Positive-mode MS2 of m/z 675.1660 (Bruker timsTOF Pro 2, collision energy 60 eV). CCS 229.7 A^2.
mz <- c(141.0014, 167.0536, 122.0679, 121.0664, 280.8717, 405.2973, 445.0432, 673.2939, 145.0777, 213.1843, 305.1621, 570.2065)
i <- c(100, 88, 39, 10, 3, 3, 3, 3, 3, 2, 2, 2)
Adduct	[2M+H]+
Formula	C16H19NO3S2
Name	4-({[1-(4-methanesulfinylphenyl)ethyl](methyl)amino}methyl)thiophene-2-carboxylic acid
Smiles	CC(c1ccc(S(C)=O)cc1)N(C)Cc1csc(C(=O)O)c1
